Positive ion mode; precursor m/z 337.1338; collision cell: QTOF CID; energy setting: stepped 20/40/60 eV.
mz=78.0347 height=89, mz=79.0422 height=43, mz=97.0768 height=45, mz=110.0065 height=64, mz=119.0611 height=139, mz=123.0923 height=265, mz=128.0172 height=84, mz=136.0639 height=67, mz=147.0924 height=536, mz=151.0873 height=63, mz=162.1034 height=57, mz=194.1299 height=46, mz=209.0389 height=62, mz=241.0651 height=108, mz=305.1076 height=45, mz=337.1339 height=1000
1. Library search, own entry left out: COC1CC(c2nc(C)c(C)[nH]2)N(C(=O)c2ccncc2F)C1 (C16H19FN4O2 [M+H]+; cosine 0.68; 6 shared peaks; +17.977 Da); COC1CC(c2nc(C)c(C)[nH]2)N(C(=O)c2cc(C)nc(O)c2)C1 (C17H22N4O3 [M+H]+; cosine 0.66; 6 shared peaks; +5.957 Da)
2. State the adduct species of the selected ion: [M+H]+
3. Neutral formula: C15H20N4O3S
4. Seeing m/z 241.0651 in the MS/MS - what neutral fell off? C5H8N2
5. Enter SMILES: COC1CC(c2nc(C)c(C)[nH]2)N(S(=O)(=O)c2ccccn2)C1
